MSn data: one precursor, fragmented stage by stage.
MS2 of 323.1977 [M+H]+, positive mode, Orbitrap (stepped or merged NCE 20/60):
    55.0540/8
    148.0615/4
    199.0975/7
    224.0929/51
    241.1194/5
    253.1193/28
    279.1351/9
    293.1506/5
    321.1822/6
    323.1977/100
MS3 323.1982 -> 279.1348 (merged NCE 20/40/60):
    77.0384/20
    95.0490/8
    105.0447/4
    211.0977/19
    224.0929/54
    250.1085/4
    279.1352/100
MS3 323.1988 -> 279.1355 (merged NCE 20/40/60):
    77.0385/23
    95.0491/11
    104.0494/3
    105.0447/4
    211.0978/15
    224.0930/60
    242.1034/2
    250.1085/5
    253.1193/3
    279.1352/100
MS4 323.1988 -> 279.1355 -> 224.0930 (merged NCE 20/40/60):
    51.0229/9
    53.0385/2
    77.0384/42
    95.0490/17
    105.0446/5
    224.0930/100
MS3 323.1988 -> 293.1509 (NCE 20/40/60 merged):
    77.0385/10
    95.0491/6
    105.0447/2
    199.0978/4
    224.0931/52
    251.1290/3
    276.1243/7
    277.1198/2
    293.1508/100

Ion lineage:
C18H23N6+ -(C3H8)-> C15H15N6+ -(C3H5N)-> C12H10N5+
C18H23N6+ -(C2H6)-> C16H17N6+
1. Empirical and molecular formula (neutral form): C18H22N6
2. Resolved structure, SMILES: CC1CCN(c2nc(Nc3ccccc3)c3cnn(C)c3n2)CC1
